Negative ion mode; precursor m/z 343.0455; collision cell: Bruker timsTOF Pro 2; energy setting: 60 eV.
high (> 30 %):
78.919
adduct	[M-H]-
formula	C14H18BrFN2O2
precursor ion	C14H17BrFN2O2-
fragments	78.919 Br-
rdbe	6
smiles	O=C(NCc1cc(F)ccc1Br)N1CCCC(CO)C1
